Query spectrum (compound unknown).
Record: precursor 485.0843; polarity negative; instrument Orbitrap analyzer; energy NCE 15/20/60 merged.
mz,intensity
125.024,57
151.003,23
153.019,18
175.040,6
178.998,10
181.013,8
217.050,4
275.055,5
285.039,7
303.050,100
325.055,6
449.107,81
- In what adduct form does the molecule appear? [M+Cl]-
- Elemental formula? C21H22O11
- Compound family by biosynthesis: Shikimates and Phenylpropanoids; Flavonoids
- Please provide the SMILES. CC1OC(Oc2cc(O)c3c(c2)OC(c2ccc(O)c(O)c2)C(O)C3=O)C(O)C(O)C1O
- Exam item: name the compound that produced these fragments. Taxifolin 7-O-rhamnoside
- Where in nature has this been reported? Hypericum japonicum
